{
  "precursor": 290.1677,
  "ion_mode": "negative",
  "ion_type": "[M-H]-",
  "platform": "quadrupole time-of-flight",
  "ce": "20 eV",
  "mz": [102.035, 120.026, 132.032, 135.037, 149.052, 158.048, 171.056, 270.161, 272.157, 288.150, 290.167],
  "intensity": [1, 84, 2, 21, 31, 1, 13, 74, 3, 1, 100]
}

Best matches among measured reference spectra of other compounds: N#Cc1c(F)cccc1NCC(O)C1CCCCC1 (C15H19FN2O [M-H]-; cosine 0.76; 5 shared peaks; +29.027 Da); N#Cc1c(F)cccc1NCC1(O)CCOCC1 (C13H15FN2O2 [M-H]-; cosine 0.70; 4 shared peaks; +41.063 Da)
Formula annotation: C16H22FN3O
Write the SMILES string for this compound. c1(C#N)ccc(NCC(O)CN2CCC(C)CC2)c(F)c1
Compound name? 3-fluoro-4-{[2-hydroxy-3-(4-methylpiperidin-1-yl)propyl]amino}benzonitrile
